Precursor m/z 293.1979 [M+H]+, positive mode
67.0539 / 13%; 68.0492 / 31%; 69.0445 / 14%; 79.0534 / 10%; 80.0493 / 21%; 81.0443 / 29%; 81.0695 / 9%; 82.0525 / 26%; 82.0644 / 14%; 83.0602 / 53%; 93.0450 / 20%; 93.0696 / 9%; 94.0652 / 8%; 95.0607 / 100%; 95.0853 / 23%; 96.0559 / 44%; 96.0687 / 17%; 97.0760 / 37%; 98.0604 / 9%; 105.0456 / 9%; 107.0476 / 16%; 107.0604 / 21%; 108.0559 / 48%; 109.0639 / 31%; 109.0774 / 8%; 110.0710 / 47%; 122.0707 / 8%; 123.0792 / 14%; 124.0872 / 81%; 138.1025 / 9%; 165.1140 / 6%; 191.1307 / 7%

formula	C15H24N4O2
fragments	124.0872 C6H10N3+; 110.0710 C5H8N3+; 108.0559 C5H6N3+; 97.0760 C5H9N2+; 96.0559 C4H6N3+; 95.0607 C5H7N2+; 83.0602 C4H7N2+; 68.0492 C4H6N+
smiles	Cn1cc(N2CCN(CC3CCC(C)(C)O3)CC2=O)cn1
instrument	Bruker timsTOF Pro 2
collision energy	60 eV
ccs	176.0
